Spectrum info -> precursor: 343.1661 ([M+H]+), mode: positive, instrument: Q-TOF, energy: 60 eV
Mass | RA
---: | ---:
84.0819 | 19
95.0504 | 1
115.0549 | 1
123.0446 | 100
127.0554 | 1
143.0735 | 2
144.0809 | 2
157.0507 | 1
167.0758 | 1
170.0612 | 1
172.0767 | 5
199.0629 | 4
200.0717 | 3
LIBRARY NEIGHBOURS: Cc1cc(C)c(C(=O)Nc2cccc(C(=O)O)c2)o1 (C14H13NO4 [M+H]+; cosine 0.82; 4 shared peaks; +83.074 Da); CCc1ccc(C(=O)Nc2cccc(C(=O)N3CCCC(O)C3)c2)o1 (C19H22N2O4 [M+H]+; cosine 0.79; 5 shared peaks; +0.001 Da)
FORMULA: C19H22N2O4
FRAGMENTS: 172.0767 C11H10NO+; 123.0446 C7H7O2+; 84.0819 C5H10N+
RDBE: 10
SMILES: Cc1cc(C)c(C(=O)Nc2cccc(C(=O)OC3CCNCC3)c2)o1
